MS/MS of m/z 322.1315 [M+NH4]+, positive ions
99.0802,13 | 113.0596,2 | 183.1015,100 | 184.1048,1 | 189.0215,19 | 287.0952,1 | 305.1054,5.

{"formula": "C13H20O6S", "fragments": "305.1054 C13H21O6S+, 183.1015 C10H15O3+", "neutral_losses": "H3N (ammonia from the adduct) to 305.1054", "class": "Fatty acids and conjugates", "smiles": "CC1CCC(=O)CC(SCC(O)C(=O)O)CCC(=O)O1", "name": "2-hydroxy-3-(10-methyl-2,7-dioxooxecan-5-yl)sulfanylpropanoic acid", "instrument": "Orbitrap ID-X", "collision_energy": "20% (normalized)"}
